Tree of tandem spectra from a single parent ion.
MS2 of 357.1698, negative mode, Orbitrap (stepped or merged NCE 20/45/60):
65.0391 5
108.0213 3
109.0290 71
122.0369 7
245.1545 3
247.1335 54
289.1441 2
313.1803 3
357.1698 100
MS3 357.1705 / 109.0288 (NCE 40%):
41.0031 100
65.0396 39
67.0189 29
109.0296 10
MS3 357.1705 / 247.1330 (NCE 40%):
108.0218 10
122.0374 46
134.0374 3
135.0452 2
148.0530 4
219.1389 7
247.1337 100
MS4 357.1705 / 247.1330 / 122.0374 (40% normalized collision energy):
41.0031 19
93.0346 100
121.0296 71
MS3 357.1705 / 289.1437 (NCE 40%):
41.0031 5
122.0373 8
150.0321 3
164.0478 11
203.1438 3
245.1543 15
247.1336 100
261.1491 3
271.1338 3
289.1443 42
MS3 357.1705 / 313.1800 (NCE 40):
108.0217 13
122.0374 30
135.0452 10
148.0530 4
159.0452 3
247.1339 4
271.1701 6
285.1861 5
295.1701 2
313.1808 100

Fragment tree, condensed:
C21H25O5-, minus C15H20O3 gives C6H5O2-
C21H25O5-, minus C6H6O2 gives C15H19O3-, minus C8H13O gives C7H6O2-
C21H25O5-, minus CO2 gives C20H25O3-
{"adduct": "[M-H]-", "formula": "C21H26O5", "class": "Organooxygen compounds", "smiles": "O=C(CCCCCCCCc1ccc(O)c(O)c1)c1c(O)cccc1O", "name": "Malabaricone C", "main_genus": "Myristica"}
